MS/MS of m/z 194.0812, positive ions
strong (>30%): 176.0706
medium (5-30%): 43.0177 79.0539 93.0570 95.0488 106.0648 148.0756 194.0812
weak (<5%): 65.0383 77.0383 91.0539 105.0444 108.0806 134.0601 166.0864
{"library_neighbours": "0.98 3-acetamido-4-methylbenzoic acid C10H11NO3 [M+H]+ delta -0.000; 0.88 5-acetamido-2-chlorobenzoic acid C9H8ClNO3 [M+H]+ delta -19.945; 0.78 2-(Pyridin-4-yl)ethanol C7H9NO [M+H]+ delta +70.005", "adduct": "[M+H]+", "neutral_mass": "193.0739", "candidate_formulas": "C10H11NO3 (+0.2 ppm), C8H13F2NS (+1.3 ppm), C5H12ClN5O (+4.6 ppm)", "formula": "C10H11NO3", "name": "5-acetamido-2-methylbenzoic acid", "smiles": "CC(=O)Nc1ccc(C)c(C(=O)O)c1", "instrument": "Orbitrap ID-X", "collision_energy": "NCE 15/20/60 merged"}
